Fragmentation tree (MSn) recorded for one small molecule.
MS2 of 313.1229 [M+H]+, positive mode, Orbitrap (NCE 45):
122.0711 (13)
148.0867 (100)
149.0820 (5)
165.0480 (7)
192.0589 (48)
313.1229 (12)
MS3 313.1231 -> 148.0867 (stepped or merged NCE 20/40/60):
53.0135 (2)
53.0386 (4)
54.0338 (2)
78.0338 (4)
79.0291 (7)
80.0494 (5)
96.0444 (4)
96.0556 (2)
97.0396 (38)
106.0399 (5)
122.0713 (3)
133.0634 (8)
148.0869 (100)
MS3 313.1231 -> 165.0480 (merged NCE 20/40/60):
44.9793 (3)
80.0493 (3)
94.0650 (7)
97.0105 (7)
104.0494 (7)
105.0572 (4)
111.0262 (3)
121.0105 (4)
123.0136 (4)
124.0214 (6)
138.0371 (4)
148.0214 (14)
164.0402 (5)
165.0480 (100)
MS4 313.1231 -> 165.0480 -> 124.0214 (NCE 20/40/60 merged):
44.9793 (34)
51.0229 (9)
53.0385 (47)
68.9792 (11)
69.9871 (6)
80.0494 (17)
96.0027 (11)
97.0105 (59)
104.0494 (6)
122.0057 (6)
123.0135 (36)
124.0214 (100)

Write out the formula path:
C15H17N6S+ -(C7H7N3S)-> C8H10N3+
{"formula": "C15H16N6S", "smiles": "Cc1csc2c(N3CCN(c4ncccn4)CC3)ncnc12", "name": "2-(4-{7-methylthieno[3,2-d]pyrimidin-4-yl}piperazin-1-yl)pyrimidine"}
